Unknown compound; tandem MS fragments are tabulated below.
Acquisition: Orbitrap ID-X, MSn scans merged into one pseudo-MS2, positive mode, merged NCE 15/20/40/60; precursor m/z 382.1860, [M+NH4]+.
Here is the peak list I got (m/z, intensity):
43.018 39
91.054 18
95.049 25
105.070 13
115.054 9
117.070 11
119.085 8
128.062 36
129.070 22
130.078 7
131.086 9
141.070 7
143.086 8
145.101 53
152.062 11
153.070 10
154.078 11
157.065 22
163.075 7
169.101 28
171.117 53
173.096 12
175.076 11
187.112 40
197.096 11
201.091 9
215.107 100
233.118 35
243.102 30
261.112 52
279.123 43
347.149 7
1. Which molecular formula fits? C19H24O7
2. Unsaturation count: 8
3. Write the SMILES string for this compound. C=C(C)C(=O)OC1CC(C)(O)C(=O)CC(O)C(C)=CC2OC(=O)C(=C)C21
